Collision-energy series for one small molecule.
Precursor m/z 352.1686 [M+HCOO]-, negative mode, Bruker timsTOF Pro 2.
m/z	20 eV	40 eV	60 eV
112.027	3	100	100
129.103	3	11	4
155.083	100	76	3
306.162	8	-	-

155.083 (C7H11N2O2-) is most intense at low collision energy but is overtaken by 112.027 (C4H4N2O2-) at high collision energy.
1. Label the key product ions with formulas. 155.083 C7H11N2O2-; 129.103 C6H13N2O-; 112.027 C4H4N2O2-
2. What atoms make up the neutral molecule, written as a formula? C16H22FN3O2
3. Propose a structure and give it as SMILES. CNC(=O)C(NC(=O)NC1CC1c1ccc(F)cc1)C(C)C
